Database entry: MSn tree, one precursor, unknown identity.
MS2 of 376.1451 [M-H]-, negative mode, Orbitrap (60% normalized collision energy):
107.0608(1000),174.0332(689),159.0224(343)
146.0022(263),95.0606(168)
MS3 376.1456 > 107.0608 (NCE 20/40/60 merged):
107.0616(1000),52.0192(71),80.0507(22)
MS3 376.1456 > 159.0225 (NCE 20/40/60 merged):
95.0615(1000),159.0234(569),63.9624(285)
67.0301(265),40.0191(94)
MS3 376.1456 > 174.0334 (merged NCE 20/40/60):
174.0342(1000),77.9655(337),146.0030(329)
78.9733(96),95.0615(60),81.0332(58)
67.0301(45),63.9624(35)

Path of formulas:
C17H22N5O3S- -(C11H15N3O3S)-> C6H7N2-
C17H22N5O3S- -(C12H15N3O)-> C5H7N2O2S-
C17H22N5O3S- -(C12H14N2O)-> C5H8N3O2S-
Q: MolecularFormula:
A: C17H23N5O3S
Q: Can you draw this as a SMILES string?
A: CCn1cnc(S(=O)(=O)N2CCC(C(=O)Nc3ncccc3C)CC2)c1
